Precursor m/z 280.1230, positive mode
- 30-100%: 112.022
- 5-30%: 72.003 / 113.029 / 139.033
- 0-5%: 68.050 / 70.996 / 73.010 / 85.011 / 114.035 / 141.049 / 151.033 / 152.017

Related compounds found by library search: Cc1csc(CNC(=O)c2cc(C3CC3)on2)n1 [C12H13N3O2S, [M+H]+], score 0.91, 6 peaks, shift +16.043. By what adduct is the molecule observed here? [M+H]+. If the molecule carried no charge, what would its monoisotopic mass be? 279.1154. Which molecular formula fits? C12H17N5OS. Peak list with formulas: 139.033 C6H7N2S+, 112.022 C5H6NS+. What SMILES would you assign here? Cc1csc(CNC(=O)c2cn(C(C)(C)C)nn2)n1. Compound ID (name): 1-tert-butyl-N-[(4-methyl-1,3-thiazol-2-yl)methyl]-1H-1,2,3-triazole-4-carboxamide. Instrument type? Bruker timsTOF Pro 2. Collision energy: 40 eV. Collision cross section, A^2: 169.5.
